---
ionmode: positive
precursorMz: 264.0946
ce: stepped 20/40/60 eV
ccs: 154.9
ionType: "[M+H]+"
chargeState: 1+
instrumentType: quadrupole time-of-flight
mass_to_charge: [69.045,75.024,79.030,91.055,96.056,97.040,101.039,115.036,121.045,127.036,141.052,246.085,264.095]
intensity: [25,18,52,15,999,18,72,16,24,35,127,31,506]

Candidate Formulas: C13H11F2N3O (+1.2 ppm), C15H15ClFN (-1.5 ppm), C8H9N9O2 (-2.3 ppm), C9H18N3O2PS (+6.0 ppm), C7H16ClF2N3O3 (+9.5 ppm); 18 CHNOPSFCl formulas within 10 ppm
Formula: C13H11F2N3O
Precursor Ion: C13H12F2N3O+
Smiles: O=C(CCc1cccc(F)c1F)Nc1cnccn1
